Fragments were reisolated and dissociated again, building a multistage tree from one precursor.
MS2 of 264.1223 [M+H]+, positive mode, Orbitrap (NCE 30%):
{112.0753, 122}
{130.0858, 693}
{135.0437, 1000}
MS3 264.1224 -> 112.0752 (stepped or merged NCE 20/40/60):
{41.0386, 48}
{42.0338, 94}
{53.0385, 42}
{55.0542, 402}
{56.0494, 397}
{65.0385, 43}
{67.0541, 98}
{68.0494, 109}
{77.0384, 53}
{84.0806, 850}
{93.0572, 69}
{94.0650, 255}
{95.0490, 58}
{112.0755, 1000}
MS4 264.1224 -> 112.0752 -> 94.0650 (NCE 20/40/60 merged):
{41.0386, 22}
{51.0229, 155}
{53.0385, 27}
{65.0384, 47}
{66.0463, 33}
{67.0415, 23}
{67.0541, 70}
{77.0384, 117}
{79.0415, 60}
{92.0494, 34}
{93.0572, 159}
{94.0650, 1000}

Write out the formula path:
C14H18NO4+ -(C8H8O3)-> C6H10NO+ -(H2O)-> C6H8N+
- So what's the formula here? C14H17NO4
- Give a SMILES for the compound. Cc1ccc(O)c(C(=O)N2CCC(C(=O)O)CC2)c1
